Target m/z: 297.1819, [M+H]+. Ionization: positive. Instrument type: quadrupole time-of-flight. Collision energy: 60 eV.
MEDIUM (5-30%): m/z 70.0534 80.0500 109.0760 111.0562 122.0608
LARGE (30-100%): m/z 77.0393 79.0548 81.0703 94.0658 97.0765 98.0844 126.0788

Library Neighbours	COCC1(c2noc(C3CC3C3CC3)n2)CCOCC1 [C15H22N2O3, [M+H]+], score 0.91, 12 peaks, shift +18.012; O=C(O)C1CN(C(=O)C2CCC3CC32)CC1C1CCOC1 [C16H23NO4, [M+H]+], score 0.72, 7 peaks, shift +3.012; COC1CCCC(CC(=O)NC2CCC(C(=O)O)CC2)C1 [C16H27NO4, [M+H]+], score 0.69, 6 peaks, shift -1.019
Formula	C15H24N2O4
Smiles	COCC1(c2noc(C3CCCOCC3)n2)CCOCC1
